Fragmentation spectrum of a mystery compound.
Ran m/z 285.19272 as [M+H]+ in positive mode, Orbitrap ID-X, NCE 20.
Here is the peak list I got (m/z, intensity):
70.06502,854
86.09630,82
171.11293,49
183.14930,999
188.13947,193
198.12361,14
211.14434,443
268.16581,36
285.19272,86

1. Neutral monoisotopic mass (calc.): 284.1848
2. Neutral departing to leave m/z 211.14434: C2H6N2O
3. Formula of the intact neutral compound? C13H24N4O3
4. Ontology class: Amino acids, peptides, and analogues
5. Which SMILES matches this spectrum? CC(C)CC(NC(=O)C1CCCN1)C(=O)NCC(N)=O
6. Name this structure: Melanostatin
7. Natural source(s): Streptomyces clavifer
